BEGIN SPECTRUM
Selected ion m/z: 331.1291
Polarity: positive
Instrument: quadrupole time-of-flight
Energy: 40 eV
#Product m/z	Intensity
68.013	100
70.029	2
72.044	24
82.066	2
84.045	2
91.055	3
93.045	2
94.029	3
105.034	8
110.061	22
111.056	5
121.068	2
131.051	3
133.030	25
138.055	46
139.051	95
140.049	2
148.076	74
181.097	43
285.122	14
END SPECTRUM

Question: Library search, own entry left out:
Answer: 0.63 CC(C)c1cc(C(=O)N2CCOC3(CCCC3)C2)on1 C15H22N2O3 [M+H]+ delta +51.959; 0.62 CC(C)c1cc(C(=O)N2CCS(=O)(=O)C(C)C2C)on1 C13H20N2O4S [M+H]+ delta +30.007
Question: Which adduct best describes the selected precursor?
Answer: [M+H]+
Question: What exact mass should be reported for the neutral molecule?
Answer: 330.1216
Question: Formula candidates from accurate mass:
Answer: C13H14F4N6 (+0.7 ppm), C17H18N2O5 (+0.8 ppm), C13H28ClO3PS (+10.0 ppm); 65 CHNOPSFCl formulas within 10 ppm
Question: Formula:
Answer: C17H18N2O5
Question: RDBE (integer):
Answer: 10
Question: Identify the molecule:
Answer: 4-[3-(propan-2-yl)-1,2-oxazole-5-carbonyl]-2,3,4,5-tetrahydro-1,4-benzoxazepine-5-carboxylic acid
Question: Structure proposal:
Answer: CC(C)c1cc(C(=O)N2CCOc3ccccc3C2C(=O)O)on1
